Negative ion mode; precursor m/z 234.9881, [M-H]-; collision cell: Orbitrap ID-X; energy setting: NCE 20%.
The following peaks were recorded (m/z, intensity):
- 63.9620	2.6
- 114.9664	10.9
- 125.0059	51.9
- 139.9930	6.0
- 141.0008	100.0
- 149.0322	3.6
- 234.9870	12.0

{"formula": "C8H6F2O4S", "smiles": "O=C(O)c1ccc(S(=O)(=O)C(F)F)cc1"}
